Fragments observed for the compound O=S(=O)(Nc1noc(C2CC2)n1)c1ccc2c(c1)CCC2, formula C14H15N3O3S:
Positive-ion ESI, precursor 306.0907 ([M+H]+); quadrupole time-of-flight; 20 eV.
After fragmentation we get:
strong (>30%): 174.103 306.091 [C14H16N3O3S+]
medium (5-30%): 69.034 117.071 [C9H9+] 159.092 181.032 [C9H9O2S+] 220.054 [C10H10N3OS+] 238.065 [C10H12N3O2S+]
